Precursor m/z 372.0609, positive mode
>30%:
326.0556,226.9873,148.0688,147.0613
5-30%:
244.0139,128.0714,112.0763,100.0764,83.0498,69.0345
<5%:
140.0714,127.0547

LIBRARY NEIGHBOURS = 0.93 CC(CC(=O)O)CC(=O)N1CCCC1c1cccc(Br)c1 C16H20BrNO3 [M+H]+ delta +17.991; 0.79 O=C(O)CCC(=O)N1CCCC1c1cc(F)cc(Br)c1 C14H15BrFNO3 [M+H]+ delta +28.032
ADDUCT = [M+H]+
FORMULA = C16H19BrFNO3
PRECURSOR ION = C16H20BrFNO3+
SMILES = CC(CC(=O)O)CC(=O)N1CCCC1c1cc(F)cc(Br)c1
NAME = 5-[2-(3-bromo-5-fluorophenyl)pyrrolidin-1-yl]-3-methyl-5-oxopentanoic acid
INSTRUMENT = Bruker timsTOF Pro 2
COLLISION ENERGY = 40 eV
CCS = 176.1
